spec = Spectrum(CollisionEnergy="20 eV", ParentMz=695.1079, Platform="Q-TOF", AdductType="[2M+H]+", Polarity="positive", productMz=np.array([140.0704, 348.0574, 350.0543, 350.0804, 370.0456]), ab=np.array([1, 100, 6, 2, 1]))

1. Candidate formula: C16H14ClN3O2S
2. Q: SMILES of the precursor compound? CN1CCC(c2nc(-c3sc4ccccc4c3Cl)no2)CC1=O
